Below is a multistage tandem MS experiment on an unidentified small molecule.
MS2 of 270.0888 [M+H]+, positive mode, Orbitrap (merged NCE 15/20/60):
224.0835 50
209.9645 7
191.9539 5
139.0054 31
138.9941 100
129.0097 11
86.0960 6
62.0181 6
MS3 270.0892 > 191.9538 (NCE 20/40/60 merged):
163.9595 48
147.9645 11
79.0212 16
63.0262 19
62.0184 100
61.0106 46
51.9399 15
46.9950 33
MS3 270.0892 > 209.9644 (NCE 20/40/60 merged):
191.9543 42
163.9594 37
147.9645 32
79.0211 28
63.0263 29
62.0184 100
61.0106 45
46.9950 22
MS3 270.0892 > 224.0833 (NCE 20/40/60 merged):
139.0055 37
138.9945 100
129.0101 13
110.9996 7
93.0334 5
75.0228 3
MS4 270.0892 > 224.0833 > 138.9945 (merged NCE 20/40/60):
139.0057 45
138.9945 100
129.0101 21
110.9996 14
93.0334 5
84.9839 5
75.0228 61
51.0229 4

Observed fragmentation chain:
C13H17ClNO3+ -(CH2O2)-> C12H15ClNO+ -(C5H11N)-> C7H4ClO+
Assigned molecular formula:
C13H16ClNO3
2D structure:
CC(C)CC(NC(=O)c1ccccc1Cl)C(=O)O
